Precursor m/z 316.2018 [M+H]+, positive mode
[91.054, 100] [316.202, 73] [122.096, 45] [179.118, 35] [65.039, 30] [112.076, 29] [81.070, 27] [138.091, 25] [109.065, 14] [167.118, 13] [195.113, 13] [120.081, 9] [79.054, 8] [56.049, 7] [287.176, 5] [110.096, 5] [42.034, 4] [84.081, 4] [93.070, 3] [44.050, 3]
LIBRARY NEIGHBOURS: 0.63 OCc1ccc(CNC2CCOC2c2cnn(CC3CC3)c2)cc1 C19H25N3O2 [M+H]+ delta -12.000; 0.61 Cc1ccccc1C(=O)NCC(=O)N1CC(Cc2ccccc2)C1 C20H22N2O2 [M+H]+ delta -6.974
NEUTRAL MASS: 315.1947
FORMULA: C18H25N3O2
PRECURSOR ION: C18H26N3O2+
FRAGMENTS: 179.118 C10H15N2O+, 122.096 C8H12N+, 91.054 C7H7+
GROUPS: amide, secondary amine, benzene ring, piperidine
SMILES: c1cccc(CN(C)C(=O)CNC(=O)C2CC23CCNCC3)c1
INSTRUMENT: Orbitrap ID-X, MSn scans merged into one pseudo-MS2
COLLISION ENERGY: stepped or merged NCE 20/30/40/60
